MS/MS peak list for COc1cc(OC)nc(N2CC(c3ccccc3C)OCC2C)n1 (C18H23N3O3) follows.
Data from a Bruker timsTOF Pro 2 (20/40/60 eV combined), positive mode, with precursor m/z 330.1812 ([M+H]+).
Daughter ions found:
#Product m/z, norm. int. [%], assignment
100.0404, 5, 
115.0552, 7, C9H7+
117.0678, 6, 
139.0514, 5, C6H7N2O2+
142.0667, 6, C10H8N+
154.0624, 5, C6H8N3O2+
166.0619, 5, C7H8N3O2+
168.0775, 4, C7H10N3O2+
180.0780, 4, C8H10N3O2+
196.1090, 19, C9H14N3O2+
272.1403, 42, C15H18N3O2+
330.1822, 100, C18H24N3O3+
